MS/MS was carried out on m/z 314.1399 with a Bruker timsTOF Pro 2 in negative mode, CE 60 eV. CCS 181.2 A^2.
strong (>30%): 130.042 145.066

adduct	[M-H]-
candidate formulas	C18H21NO4 (+0.4 ppm), C11H21N7O2S (-1.8 ppm), C14H17N7O2 (+8.9 ppm); 35 CHNOPSFCl formulas within 10 ppm
formula	C18H21NO4
precursor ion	C18H20NO4-
fragments	145.066 C10H9O-, 130.042 C9H6O-
smiles	C1CC(NC(=O)c2coc3ccc(CC)cc23)CCC1C(=O)O
